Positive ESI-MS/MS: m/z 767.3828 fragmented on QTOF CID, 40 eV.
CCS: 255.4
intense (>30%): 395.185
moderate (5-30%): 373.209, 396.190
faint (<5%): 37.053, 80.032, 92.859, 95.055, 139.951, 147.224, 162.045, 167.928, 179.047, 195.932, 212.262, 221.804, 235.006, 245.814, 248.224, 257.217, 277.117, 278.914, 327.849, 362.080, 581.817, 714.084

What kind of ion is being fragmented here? [2M+Na]+. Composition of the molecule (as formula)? C20H25FN4O2. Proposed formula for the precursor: C40H50F2N8NaO4+. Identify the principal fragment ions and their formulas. 395.185 C20H25FN4NaO2+. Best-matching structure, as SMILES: COCc1nc2n(n1)CC(NC(=O)C1(c3ccccc3F)CCCC1)CC2.
